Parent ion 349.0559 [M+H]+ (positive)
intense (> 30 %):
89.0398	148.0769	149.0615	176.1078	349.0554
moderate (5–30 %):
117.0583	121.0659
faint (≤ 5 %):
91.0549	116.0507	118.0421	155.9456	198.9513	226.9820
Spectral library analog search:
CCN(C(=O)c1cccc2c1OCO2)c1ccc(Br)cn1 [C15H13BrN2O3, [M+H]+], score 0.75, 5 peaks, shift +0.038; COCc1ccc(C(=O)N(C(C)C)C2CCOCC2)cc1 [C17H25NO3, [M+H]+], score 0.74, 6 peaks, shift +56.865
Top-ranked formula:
C16H17BrN2O2
Main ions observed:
176.1078 C11H14NO+, 149.0615 C9H9O2+, 148.0769 C9H10NO+
Tentative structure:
CCN(C(=O)c1ccc(COC)cc1)c1ccc(Br)cn1
MS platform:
Bruker timsTOF Pro 2
Collision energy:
stepped 20/40/60 eV
CCS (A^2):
176.6
